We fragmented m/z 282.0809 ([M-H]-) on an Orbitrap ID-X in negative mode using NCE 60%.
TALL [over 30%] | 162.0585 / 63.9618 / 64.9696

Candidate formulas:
C11H11F2N5O2 (+0.3 ppm), C13H17NO4S (+1.2 ppm), C6H12ClF2N9 (+3.4 ppm); 14 CHNOPSFCl formulas within 5 ppm
Elemental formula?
C13H17NO4S
Structure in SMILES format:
O=C(O)c1cccc(S(=O)(=O)N2CCCCCC2)c1
